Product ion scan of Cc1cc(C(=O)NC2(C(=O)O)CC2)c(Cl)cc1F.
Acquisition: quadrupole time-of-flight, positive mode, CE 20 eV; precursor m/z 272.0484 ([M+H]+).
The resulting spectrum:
│ m/z │ Intensity │ annotation │
│ 254.0385 │ 6 │ C12H10ClFNO2+ │
│ 226.0425 │ 8 │ C11H10ClFNO+ │
│ 171.0013 │ 100 │ C8H5ClFO+ │
Collision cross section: 152.9
